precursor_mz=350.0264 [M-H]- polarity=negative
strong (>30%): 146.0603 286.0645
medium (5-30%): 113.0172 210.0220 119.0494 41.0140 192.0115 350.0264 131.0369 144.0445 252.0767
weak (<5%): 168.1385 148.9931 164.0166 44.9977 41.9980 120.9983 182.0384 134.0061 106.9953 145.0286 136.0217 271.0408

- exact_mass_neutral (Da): 351.0347
- Which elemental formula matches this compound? C14H13N3O4S2
- Label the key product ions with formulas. 286.0645 C14H12N3O2S-, 146.0603 C9H8NO-, 113.0172 C4H5N2S-
- Which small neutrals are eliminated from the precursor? O2S (sulfur dioxide) to 286.0645
- 2D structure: Cc1cnc(NC(=O)C2=C(O)c3ccccc3S(=O)(=O)N2C)s1
- Identified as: meloxicam
- Instrument: Orbitrap ID-X
- Collision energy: merged NCE 20/30/60
